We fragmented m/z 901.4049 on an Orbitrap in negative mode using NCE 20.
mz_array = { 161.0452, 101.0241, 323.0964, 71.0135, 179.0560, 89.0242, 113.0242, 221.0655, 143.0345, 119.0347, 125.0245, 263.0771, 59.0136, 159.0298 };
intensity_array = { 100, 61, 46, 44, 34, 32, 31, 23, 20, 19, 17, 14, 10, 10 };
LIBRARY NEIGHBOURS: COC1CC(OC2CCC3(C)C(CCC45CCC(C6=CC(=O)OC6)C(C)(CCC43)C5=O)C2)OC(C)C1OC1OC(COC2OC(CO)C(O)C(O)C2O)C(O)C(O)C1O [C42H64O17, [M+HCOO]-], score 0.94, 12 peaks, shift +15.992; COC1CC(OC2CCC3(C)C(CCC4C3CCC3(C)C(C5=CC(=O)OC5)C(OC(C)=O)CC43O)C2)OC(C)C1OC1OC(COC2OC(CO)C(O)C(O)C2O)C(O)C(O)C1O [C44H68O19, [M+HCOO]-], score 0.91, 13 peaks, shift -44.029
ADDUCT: [M+HCOO]-
FORMULA: C42H64O18
CLASS: Organooxygen compounds / Carbohydrates and carbohydrate conjugates
NP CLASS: Terpenoids > Steroids > Cardenolides
SMILES: C1(C)OC(OC2CCC3(C)C(CCC4C3CC3C(=C)C(C5=CC(=O)OC5)CCC34O)C2)C(O)C(OC)C1OC1OC(COC2OC(CO)C(O)C(O)C2O)C(O)C(O)C1O
MAIN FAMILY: Apocynaceae
